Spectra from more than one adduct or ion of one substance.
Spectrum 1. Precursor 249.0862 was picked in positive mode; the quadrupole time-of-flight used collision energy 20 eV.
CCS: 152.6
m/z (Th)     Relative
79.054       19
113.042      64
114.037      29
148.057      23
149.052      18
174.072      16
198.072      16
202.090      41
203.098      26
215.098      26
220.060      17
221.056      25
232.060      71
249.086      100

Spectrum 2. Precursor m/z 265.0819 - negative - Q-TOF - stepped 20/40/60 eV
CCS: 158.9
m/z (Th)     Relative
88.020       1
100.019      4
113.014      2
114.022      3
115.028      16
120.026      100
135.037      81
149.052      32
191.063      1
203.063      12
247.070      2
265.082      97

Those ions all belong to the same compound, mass 266.0895 from 249.0862 as [M+H-H2O]+; 266.0892 from 265.0819 as [M-H]-.
formula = C13H15FN2OS
fragments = from the [M+H-H2O]+ precursor, 232.060 C13H11FNS+, 215.098 C13H12FN2+, 202.090 C12H11FN2+, 114.037 C5H8NS+, 113.042 C6H9S+
smiles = N#Cc1c(F)cccc1NCC1(O)CCSCC1
